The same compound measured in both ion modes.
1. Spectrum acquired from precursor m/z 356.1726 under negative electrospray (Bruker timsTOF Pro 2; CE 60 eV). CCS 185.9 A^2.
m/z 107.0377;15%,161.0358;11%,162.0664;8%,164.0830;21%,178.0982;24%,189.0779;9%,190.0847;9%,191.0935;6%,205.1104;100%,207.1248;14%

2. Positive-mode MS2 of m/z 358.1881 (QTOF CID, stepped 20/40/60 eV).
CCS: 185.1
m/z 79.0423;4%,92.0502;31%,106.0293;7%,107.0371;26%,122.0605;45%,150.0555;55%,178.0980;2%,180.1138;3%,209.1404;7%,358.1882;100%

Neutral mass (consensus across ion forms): 357.1799 from 356.1726 as [M-H]-; 357.1808 from 358.1881 as [M+H]+
1. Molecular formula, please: C18H23N5O3
2. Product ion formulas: from the [M+H]+ precursor, 209.1404 C10H17N4O+, 150.0555 C8H8NO2+, 122.0605 C7H8NO+, 106.0293 C6H4NO+, 92.0502 C6H6N+
3. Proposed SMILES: COc1cncc(C(=O)N2CCC(c3cc(O)nc(N(C)C)n3)C2)c1C
